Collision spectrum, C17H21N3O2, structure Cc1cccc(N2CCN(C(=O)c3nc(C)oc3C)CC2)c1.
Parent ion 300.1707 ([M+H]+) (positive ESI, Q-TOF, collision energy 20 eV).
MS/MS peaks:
strong (>30%): 167.082 [C8H11N2O2+] 257.129 [C15H17N2O2+] 300.171 [C17H22N3O2+]
medium (5-30%): 124.040 [C6H6NO2+] 193.098 [C10H13N2O2+]
weak (<5%): 134.098 [C9H12N+] 175.124 [C11H15N2+] 282.162 [C17H20N3O+]
